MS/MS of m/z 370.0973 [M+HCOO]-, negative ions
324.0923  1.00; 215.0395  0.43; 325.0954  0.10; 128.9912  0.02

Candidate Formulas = C14H17FN3O3P (-0.2 ppm), C15H17ClFN3O2 (-0.7 ppm), C17H16N3O2P (+3.3 ppm), C8H11F4N9O (-9.8 ppm); 57 CHNOPSFCl formulas within 10 ppm
Formula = C15H17ClFN3O2
Fragments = 324.0923 C15H16ClFN3O2-; 215.0395 C9H9ClFN2O-
Groups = urea, benzene ring, aryl fluoride, aryl chloride
Smiles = C(NC(=O)NC(C)c1ccc(F)c(Cl)c1)c1c(C)noc1C
Instrument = Bruker timsTOF Pro 2
Collision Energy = 20/40/60 eV combined
Ccs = 185.3
